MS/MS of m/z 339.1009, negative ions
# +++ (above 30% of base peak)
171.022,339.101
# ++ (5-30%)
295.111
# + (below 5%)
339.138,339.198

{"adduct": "[M-H]-", "formula": "C15H20N2O5S", "fragments": "295.111 C14H19N2O3S-", "rdbe": "7", "groups": "lactone, amide, sulfonamide, benzene ring", "smiles": "CC1(C)CC(CCC(=O)Nc2ccc(S(N)(=O)=O)cc2)C(=O)O1", "instrument": "Orbitrap ID-X", "collision_energy": "NCE 20"}
